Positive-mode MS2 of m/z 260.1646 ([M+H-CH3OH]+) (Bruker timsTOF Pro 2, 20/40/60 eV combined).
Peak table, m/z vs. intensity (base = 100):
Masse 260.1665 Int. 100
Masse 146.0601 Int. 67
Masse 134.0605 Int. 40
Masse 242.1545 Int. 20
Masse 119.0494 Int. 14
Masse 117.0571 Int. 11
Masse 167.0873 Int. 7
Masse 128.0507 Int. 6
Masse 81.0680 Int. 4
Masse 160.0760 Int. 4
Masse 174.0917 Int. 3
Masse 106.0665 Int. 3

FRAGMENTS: 242.1545 C16H20NO+, 146.0601 C9H8NO+, 134.0605 C8H8NO+, 119.0494 C8H7O+, 117.0571 C8H7N+
FORMULA: C17H25NO3
GROUPS: amide; alcohol; methoxy; benzene ring
SMILES: N(CC1(C)CCCCC1O)C(=O)c1ccccc1COC
